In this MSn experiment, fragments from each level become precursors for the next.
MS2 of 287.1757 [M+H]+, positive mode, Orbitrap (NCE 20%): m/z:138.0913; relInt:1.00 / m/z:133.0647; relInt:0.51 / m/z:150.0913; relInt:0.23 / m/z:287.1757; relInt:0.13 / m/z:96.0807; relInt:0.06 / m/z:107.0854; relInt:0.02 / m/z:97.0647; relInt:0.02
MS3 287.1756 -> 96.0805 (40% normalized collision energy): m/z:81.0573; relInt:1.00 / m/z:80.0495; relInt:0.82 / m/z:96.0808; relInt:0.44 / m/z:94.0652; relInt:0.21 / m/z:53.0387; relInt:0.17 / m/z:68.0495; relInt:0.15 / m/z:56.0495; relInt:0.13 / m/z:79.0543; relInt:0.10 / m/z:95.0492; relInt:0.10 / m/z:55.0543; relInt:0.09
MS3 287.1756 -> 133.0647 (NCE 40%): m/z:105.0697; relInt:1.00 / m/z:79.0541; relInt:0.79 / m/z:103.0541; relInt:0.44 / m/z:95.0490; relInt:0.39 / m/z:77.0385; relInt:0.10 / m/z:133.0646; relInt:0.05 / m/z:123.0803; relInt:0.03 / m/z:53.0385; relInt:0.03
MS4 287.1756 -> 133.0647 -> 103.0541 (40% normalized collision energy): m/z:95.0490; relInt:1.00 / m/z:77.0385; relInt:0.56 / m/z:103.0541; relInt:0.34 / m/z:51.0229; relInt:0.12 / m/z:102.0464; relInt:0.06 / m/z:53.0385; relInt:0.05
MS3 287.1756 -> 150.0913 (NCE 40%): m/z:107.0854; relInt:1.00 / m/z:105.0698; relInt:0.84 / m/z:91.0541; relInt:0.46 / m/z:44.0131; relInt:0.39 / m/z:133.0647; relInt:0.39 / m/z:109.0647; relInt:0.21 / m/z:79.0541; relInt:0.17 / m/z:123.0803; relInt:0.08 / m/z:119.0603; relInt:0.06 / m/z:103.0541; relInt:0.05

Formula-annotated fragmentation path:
C17H23N2O2+ -(C11H13NO2)-> C6H10N+
C17H23N2O2+ -(C8H14N2O)-> C9H9O+ -(CH2O)-> C8H7+
C17H23N2O2+ -(C8H11NO)-> C9H12NO+
Q: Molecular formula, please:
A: C17H22N2O2
Q: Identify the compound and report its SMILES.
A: CCC(NC(=O)c1ccc(C)cc1C)c1c(C)noc1C
